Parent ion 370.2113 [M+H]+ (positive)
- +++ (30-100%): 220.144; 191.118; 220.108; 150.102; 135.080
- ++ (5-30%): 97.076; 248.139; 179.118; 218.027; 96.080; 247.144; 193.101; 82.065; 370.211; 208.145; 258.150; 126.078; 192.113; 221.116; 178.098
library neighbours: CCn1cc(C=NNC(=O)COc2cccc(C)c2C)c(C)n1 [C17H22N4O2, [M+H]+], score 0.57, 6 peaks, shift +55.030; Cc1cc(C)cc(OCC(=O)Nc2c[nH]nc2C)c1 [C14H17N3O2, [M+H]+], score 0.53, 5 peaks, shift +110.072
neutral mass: 369.2052
formula: C21H27N3O3
smiles: Cc1ccc(C)c(OCC(=O)N2CCC3CCC32c2nnc(C(C)C)o2)c1
instrument: Orbitrap ID-X
collision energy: 30% (normalized)
